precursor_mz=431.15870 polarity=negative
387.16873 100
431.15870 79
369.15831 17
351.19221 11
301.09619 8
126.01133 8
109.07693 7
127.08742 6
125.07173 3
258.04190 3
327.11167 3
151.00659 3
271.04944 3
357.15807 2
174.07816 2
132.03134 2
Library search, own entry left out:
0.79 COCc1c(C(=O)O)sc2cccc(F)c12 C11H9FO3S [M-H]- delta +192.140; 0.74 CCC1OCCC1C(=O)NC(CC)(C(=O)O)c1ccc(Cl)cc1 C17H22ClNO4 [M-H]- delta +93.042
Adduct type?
[M-H]-
State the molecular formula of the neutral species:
C20H25ClN6O3
What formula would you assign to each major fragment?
387.16873 C19H24ClN6O-; 369.15831 C19H22ClN6-; 351.19221 C19H23N6O-
Assigned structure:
CC(C)C(CO)Nc1nc(Nc2ccc(C(=O)O)c(Cl)c2)c2ncn(C(C)C)c2n1
Common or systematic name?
Purvalanol B
Instrument:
Orbitrap ID-X, MSn scans merged into one pseudo-MS2
Collision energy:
stepped or merged NCE 20/30/40/60
